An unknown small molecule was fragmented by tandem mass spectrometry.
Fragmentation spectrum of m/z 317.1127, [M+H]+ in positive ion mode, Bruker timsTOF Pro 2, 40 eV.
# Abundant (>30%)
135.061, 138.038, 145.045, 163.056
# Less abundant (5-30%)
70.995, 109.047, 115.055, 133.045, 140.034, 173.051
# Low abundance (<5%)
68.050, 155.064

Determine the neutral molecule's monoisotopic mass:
316.1046
Precursor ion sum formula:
C17H18FN2OS+
Which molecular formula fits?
C17H17FN2OS
What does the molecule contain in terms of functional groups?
amide; benzene ring; thiazole; aryl fluoride
Candidate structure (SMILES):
O=C(NCc1csc(C2CC2)n1)C1CC1c1cccc(F)c1
Which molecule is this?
N-[(2-cyclopropyl-1,3-thiazol-4-yl)methyl]-2-(3-fluorophenyl)cyclopropane-1-carboxamide
